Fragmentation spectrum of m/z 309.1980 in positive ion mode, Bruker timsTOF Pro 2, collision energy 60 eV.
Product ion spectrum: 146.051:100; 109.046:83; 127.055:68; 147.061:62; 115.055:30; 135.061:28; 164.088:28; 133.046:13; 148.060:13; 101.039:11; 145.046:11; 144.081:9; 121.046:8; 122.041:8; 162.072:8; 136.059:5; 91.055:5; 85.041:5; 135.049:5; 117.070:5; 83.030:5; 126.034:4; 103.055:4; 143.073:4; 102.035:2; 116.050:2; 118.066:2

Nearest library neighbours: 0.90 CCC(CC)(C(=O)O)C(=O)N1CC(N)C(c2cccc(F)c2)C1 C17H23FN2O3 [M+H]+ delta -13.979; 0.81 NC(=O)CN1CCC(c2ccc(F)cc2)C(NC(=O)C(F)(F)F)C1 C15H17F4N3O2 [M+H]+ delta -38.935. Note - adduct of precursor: [M+H]+. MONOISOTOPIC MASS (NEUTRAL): 308.1900. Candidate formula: C17H25FN2O2. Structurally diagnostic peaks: 109.046 = fluorobenzyl. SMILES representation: CCC(C)(C)C(O)C(=O)N1CC(N)C(c2ccccc2F)C1.
